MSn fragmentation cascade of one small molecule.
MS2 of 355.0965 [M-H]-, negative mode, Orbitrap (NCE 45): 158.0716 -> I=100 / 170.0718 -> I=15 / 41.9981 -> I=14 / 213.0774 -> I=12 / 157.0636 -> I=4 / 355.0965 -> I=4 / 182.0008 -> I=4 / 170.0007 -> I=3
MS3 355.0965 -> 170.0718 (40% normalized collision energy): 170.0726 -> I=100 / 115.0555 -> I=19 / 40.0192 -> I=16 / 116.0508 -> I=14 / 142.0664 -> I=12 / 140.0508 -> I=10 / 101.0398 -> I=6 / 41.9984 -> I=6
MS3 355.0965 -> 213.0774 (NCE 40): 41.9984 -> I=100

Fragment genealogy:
C18H16ClN4O2- -(C8H8ClNO2)-> C10H8N3-
C18H16ClN4O2- -(C7H7ClO)-> C11H9N4O-
FORMULA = C18H17ClN4O2
SMILES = COc1cc(Cl)cc(C(=O)NCCc2nc(-c3ccccc3)n[nH]2)c1
